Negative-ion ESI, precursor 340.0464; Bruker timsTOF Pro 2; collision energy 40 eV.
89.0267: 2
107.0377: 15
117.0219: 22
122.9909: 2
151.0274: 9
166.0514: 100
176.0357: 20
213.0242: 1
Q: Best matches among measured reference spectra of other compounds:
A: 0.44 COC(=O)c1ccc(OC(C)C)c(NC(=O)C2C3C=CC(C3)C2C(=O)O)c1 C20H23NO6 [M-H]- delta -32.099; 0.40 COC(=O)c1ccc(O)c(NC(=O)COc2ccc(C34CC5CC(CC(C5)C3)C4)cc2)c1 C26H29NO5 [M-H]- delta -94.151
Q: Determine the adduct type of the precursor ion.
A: [M-H]-
Q: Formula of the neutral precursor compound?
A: C15H13F2NO4S
Q: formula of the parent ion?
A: C15H12F2NO4S-
Q: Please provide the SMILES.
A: COC(=O)c1ccc(NC(=O)Cc2ccsc2)c(OC(F)F)c1
